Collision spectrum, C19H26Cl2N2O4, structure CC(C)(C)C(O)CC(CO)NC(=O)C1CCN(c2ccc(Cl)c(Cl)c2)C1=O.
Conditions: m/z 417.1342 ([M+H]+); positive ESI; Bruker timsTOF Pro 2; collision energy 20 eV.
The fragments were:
strong (>30%): 273.0201 399.1252 381.1144 109.1016
medium (5-30%): 297.0202 315.0304 417.1360 274.0178
